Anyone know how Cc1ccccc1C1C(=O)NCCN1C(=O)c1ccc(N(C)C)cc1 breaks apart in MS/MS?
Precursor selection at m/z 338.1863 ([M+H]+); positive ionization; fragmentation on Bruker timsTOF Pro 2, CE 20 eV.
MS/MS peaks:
Ion m/z      abundance    annotation
======================================
148.0767     100          C9H10NO+
191.1185     6            C11H15N2O+
310.1919     12           C19H24N3O+
338.1866     19           C20H24N3O2+
